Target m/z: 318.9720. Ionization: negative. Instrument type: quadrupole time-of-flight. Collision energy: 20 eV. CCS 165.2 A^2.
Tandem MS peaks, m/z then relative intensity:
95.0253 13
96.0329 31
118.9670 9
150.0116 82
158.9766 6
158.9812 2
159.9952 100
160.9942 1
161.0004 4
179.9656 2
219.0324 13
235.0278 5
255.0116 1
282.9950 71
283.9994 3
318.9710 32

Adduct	[M-H]-
Neutral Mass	319.9789
Precursor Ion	C11H9Cl2N2O3S-
Fragments	282.9950 C11H8ClN2O3S-; 158.9766 C7H5Cl2-; 96.0329 C4H4N2O-; 95.0253 C4H3N2O-
Neutral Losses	ClH (hydrogen chloride) to 282.9950
Formula	C11H10Cl2N2O3S
Rdbe	7
Groups	benzene ring; aryl chloride
Smiles	Cc1noc(CS(=O)(=O)Cc2ccc(Cl)cc2Cl)n1
